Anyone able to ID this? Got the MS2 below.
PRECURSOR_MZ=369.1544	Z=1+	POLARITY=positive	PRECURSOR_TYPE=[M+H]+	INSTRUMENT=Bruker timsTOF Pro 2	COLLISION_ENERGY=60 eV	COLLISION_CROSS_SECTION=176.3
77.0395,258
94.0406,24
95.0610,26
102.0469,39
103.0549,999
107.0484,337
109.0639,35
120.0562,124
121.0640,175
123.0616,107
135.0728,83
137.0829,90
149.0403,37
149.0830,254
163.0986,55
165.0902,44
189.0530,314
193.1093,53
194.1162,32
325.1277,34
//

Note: [M+H]+ assumed; M = 369.1544 - 1.0073 = 368.1471 Da.
Taking C17H19F3N4O2 from the 89 candidates at 10 ppm (+3.0 ppm error, RDBE 9).
Major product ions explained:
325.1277 C15H16F3N4O+, loss of C2H4O
189.0530 C9H8F3O+, loss of C8H12N4O
121.0640 C8H9O+, loss of C9H11F3N4O
109.0639 C7H9O+, loss of C10H11F3N4O
107.0484 C7H7O+, loss of C10H13F3N4O; hydroxybenzyl
Rough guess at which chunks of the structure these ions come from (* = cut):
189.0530 *CCc1ccc(OC(F)(F)F)cc1
121.0640 *CCc1ccc(O*)cc1
109.0639 *Cc1ccc(O*)cc1
107.0484 *Cc1ccc(O*)cc1
Result: 2-(morpholin-4-yl)-N-{2-[4-(trifluoromethoxy)phenyl]ethyl}pyrimidin-4-amine | C17H19F3N4O2 | FC(F)(F)Oc1ccc(CCNc2ccnc(N3CCOCC3)n2)cc1
